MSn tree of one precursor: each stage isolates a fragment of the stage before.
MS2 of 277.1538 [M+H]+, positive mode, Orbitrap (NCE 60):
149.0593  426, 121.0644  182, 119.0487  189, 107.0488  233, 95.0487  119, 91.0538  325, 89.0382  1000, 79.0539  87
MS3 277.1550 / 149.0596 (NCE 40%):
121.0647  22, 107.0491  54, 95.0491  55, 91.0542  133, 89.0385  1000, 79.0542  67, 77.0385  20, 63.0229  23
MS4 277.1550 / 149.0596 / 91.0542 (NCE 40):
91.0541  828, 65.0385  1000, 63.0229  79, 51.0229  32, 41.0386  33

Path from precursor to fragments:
C15H21N2O3+, minus C6H12N2O gives C9H9O2+, minus C2H2O2 gives C7H7+
Formula: C15H20N2O3
Smiles: COCc1cccc(C(=O)NC2CCCN(C)C2=O)c1
